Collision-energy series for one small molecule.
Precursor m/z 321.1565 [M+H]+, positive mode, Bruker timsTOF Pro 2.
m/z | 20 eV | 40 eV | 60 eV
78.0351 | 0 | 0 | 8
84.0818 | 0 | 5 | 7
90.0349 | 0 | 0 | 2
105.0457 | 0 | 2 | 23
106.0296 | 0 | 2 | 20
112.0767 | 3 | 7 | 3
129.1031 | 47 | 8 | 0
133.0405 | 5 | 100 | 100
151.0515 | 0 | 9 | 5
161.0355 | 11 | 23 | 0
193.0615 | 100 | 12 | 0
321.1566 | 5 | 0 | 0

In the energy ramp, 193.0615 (C9H9N2O3+) starts as the base peak and 133.0405 (C7H5N2O+) ends as it.
FORMULA	C15H20N4O4
SMILES	c1(NC(=O)N2CCCC(C(N)=O)C2)cccc(CC(=O)OC)n1
